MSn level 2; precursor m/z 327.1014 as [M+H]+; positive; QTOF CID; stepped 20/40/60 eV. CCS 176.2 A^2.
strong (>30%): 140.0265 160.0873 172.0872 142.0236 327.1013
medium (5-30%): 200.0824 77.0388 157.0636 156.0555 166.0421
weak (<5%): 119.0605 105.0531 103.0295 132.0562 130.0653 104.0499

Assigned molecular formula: C17H15ClN4O. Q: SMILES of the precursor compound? CN(c1ccc(C#N)cn1)C1CCN(c2ccccc2Cl)C1=O. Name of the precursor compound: 6-{[1-(2-chlorophenyl)-2-oxopyrrolidin-3-yl](methyl)amino}pyridine-3-carbonitrile.
